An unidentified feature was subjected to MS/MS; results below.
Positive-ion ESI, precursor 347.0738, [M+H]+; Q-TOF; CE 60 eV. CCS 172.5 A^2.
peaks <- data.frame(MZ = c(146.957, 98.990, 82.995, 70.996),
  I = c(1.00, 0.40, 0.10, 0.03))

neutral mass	346.0657
precursor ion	C13H19N2O5S2+
fragments	146.957 C4H3O2S2+; 82.995 C4H3S+
formula	C13H18N2O5S2
rdbe	6
groups	carboxylic acid; amide; sulfonamide; thiophene
smiles	CN(CC(=O)NC1(C(=O)O)CCCC1)S(=O)(=O)c1cccs1
